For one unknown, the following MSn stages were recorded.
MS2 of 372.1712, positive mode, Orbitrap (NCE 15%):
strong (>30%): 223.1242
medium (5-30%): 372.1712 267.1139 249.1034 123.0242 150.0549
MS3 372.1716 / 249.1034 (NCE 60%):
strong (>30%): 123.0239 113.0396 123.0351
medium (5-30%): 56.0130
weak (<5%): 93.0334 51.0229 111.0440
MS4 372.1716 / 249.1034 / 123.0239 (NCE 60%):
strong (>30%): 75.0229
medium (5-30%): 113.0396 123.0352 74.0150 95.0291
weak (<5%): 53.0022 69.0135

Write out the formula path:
C20H23FN3O3+, minus C7H9NO gives C13H14FN2O2+, minus C6H10N2O gives C7H4FO+
{"adduct": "[M+H]+", "formula": "C20H22FN3O3", "smiles": "COc1ccccc1NC(=O)N1CCCN(C(=O)c2cccc(F)c2)CC1"}
